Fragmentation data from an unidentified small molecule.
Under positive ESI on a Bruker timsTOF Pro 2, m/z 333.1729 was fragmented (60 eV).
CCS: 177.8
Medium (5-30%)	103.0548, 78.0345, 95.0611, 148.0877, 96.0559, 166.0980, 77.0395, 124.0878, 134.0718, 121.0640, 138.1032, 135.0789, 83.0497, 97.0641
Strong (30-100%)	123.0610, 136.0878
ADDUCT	[M+H]+
FORMULA	C17H21FN4O2
SMILES	C1(CNC(=O)Cc2cc(C)ccc2F)CCOC1c1nnc(C)[nH]1
